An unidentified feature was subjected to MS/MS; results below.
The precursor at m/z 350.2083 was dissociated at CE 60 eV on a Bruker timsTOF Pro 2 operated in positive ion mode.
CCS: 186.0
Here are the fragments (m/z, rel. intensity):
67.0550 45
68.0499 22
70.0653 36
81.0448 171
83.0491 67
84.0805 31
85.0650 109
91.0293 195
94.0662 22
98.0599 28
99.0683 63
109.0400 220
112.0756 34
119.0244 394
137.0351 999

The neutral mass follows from [M+H]+ as 350.2083 - 1.0073 = 349.2010 Da.
The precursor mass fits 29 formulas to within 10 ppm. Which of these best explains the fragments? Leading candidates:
C18H27N3O4 +2.5 ppm, 93%
C16H24FN7O -4.6 ppm, 53%
C11H24FN9O3 +6.9 ppm, 29%
C13H25F2N7O2 -7.9 ppm, 29%
C16H26F3N3O2 +9.5 ppm, 29%
Consensus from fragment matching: C18H27N3O4 (+2.5 ppm error, RDBE 7).
Diagnostic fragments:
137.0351 C6H5N2O2+, loss of C12H23NO2
119.0244 C6H3N2O+, loss of C12H25NO3
109.0400 C5H5N2O+, loss of C13H23NO3
91.0293 C5H3N2+, loss of C13H25NO4
81.0448 C4H5N2+, loss of C14H23NO4
Structure: CCOc1ncccc1NC(=O)N(CC1CCCO1)CC1CCCO1 (C18H27N3O4).
